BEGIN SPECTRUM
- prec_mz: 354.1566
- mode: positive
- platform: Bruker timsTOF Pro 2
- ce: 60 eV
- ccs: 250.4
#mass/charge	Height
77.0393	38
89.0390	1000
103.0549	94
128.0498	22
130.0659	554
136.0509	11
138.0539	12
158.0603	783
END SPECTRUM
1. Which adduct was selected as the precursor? [M+H]+
2. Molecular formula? C18H19N5O3
3. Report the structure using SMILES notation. Cn1c(C(=O)N2CC3COCC3(c3nnc(N)o3)C2)cc2ccccc21
